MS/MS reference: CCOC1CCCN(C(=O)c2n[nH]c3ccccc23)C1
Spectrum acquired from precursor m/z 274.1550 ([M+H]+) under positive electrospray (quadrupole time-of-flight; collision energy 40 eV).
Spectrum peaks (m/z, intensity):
tall [over 30%]: 145.040 [C8H5N2O+]
medium [5 to 30%]: 84.081 [C5H10N+]	117.045 [C7H5N2+]
short [up to 5%]: 89.038	90.034 [C6H4N+]
